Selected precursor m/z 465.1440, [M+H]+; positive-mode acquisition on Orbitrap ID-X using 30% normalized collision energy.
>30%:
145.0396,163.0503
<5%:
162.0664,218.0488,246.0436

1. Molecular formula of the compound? C23H21ClN6O3
2. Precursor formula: C23H22ClN6O3+
3. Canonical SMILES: COCCOc1nc(-c2ccc(Cl)nc2)nc2c1CN(C(=O)c1ncn3ccccc13)CC2
4. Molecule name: THPP-1
